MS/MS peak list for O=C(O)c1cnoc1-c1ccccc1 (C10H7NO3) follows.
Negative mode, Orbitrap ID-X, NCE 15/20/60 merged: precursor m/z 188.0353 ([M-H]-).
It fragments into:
# Product m/z  abundance  annotation
41.003  0.03
50.003  0.05  C3N-
65.998  0.35  C3NO-
101.039  0.03
102.035  0.19
117.034  0.03
144.045  1.00  C9H6NO-
